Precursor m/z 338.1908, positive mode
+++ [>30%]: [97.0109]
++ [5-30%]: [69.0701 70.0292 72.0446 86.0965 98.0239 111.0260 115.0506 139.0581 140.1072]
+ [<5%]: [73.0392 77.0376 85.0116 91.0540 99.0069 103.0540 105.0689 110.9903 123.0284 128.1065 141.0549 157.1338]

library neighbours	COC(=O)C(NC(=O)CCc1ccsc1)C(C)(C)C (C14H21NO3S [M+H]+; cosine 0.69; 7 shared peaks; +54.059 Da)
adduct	[M+H]+
neutral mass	337.1824
formula	C17H27N3O2S
smiles	C(NC(=O)NCCC(=O)NC1CCCC1)C(C)(C)c1cccs1
name	N-cyclopentyl-3-({[2-methyl-2-(thiophen-2-yl)propyl]carbamoyl}amino)propanamide
instrument	Bruker timsTOF Pro 2
collision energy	60 eV
ccs	185.2
